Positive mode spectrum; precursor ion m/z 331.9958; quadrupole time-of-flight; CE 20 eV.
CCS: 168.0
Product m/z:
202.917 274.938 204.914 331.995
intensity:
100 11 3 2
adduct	[M+H]+
neutral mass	330.9878
formula	C12H14BrNO3S
fragments	274.938 C9H8BrO3S+; 202.917 C6H4BrOS+
smiles	O=C(CCS(=O)(=O)c1cccc(Br)c1)NC1CC1
